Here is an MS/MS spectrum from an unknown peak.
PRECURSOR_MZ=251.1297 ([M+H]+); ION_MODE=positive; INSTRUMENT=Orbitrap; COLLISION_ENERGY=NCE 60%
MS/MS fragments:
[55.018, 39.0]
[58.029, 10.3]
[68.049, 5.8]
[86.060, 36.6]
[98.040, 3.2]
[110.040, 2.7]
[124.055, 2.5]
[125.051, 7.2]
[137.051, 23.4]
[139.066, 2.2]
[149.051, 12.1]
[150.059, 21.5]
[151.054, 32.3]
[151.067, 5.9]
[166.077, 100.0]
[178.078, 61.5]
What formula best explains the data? C12H15FN4O
Suggested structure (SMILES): c1cc2nc(NCCC(=O)NC)n(C)c2cc1F
